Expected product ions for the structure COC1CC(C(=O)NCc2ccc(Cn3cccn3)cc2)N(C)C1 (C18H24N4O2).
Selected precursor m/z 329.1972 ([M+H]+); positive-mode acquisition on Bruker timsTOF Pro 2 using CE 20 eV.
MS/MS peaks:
82.065 8 C5H8N+
114.092 100 C6H12NO+
261.161 28 C15H21N2O2+
329.198 44 C18H25N4O2+
Ion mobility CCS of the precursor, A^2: 178.8
